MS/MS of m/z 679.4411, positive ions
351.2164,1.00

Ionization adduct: [2M+Na]+
Composition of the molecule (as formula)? C19H28N4O
Write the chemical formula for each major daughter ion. 351.2164 C19H28N4NaO+
Unsaturation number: 8
Instrument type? Bruker timsTOF Pro 2
Collision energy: 20/40/60 eV combined
Collision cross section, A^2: 250.4
